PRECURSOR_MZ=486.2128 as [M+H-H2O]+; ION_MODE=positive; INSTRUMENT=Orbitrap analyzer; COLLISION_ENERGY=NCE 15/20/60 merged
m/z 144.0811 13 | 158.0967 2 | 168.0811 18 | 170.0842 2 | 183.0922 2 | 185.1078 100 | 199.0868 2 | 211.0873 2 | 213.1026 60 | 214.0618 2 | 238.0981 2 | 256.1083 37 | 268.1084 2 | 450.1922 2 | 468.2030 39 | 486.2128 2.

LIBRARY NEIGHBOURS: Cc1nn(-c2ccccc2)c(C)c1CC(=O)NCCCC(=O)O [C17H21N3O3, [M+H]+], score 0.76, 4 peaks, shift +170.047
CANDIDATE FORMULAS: C27H37NO4S2 (-0.6 ppm), C16H35Cl2F4N7O2 (-0.9 ppm), C27H29N5O5 (-1.6 ppm), C18H37N3O11S (+2.4 ppm); 124 CHNOPSFCl formulas within 5 ppm
FORMULA: C27H29N5O5
FRAGMENTS: 468.2030 C27H26N5O3+; 213.1026 C13H13N2O+; 185.1078 C12H13N2+
CLASS: Benzodiazines
SMILES: c1cccc2nc3n(c(=O)c12)C(CC1(O)c2ccccc2N2C(=O)C(C)(C)NC21)C(=O)NC3(O)C(C)C
NAME: Scequinadoline I
REPORTED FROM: Pseudallescheria boydii
